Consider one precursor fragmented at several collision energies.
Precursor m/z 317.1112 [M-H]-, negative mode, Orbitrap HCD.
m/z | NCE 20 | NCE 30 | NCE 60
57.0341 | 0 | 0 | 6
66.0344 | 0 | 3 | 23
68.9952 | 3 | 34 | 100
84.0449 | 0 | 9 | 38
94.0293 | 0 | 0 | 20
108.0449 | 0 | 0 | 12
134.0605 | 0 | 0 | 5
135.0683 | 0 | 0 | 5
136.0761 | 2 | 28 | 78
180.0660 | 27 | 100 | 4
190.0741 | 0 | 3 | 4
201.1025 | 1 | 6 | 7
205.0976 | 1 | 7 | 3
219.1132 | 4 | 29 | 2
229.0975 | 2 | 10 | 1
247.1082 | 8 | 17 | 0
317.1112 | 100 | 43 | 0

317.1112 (C14H16F3N2O3-) rules the low-energy spectrum, and 68.9952 (CF3-) rules the high-energy one.
Question: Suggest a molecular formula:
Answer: C14H17F3N2O3
Question: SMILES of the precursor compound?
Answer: CC(C)c1ccc(C(=O)N2CCOC(C(F)(F)F)C2)c(=O)[nH]1
